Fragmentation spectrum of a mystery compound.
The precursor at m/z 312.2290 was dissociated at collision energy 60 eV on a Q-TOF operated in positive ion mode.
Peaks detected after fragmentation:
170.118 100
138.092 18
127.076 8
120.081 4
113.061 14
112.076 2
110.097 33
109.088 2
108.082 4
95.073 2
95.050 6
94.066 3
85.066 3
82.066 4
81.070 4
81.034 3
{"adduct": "[M+H]+", "formula": "C16H29N3O3", "smiles": "CCN1CCN(C(=O)C(C)N2CCC(C(=O)OC)CC2)CC1"}
